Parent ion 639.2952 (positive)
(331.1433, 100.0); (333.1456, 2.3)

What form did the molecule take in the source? [2M+Na]+. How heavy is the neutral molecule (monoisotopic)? 308.1536. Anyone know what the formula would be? C16H21FN2O3. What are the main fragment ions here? 331.1433 C16H21FN2NaO3+. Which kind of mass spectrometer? Bruker timsTOF Pro 2. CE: 40 eV. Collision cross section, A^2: 251.7.
